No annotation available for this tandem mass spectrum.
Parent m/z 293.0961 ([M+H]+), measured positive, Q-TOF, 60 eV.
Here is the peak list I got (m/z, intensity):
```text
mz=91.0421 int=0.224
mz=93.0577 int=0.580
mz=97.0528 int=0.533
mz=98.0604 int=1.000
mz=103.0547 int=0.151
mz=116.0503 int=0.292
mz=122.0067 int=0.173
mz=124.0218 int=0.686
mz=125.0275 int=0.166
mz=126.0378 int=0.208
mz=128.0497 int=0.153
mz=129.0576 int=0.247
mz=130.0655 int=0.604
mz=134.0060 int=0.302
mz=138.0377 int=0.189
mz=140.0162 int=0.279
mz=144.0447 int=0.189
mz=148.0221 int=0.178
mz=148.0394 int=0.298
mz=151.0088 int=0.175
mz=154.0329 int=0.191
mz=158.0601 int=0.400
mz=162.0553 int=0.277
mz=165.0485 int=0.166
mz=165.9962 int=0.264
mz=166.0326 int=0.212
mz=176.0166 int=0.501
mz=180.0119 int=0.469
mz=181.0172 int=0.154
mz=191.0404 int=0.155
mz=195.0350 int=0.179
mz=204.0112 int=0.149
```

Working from [M+H]+: M = 293.0961 - 1.0073 = 292.0888 Da.
Considering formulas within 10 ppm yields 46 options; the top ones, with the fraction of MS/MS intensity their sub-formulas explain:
C14H16N2O3S +2.3 ppm, 98%
C9H17ClN6OS +5.2 ppm, 71%
C8H17N6O2PS +5.8 ppm, 100%
C6H12F4N6O3 -6.4 ppm, 59%
Parsimony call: C14H16N2O3S (+2.3 ppm, RDBE 8) beats C8H17N6O2PS, which covers the fragments equally but needs more heteroatom kinds.
Identify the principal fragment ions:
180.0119 C8H6NO2S+, loss of C6H11NO
176.0166 C9H6NOS+, loss of C5H11NO2
148.0394 C8H6NO2+, loss of C6H11NOS
134.0060 C7H4NS+, loss of C7H13NO3
124.0218 C6H6NS+, loss of C8H11NO3
116.0503 C8H6N+, loss of C6H11NO3S
98.0604 C5H8NO+, loss of C9H9NO2S
97.0528 C5H7NO+, loss of C9H10NO2S
93.0577 C6H7N+, loss of C8H10NO3S
So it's C(=O)(Nc1ccc(SC)cc1OC)c1oc(C)nc1C, which fits C14H16N2O3S.
